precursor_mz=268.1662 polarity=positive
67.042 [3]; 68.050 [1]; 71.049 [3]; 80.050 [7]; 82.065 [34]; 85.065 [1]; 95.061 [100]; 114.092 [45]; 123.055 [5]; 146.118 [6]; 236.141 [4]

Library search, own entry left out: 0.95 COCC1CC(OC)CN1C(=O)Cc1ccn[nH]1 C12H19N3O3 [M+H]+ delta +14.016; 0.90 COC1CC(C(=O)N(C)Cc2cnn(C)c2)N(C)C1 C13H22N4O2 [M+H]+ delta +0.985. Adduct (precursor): [M+H]+. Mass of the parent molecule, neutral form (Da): 267.1583. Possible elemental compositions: C13H21N3O3 (+2.4 ppm), C12H26ClNO3 (-4.5 ppm), C8H22ClN7O (+5.6 ppm), C11H18FN7 (-6.9 ppm), C13H21F4N (-7.8 ppm); 10 CHNOPSFCl formulas within 10 ppm. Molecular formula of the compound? C13H21N3O3. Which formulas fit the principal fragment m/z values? 236.141 C12H18N3O2+; 146.118 C7H16NO2+; 123.055 C6H7N2O+; 114.092 C6H12NO+; 95.061 C5H7N2+; 82.065 C5H8N+; 80.050 C5H6N+. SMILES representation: C1(OC)CC(COC)N(C(=O)Cc2ccn(C)n2)C1. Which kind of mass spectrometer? Bruker timsTOF Pro 2. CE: 40 eV. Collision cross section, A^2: 159.4.
